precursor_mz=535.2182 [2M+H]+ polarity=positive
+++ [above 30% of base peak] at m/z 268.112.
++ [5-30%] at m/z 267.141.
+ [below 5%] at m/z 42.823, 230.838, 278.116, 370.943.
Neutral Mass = 267.1041
Formula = C12H17N3O2S
Instrument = Bruker timsTOF Pro 2
Collision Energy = 20 eV
Ccs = 214.2
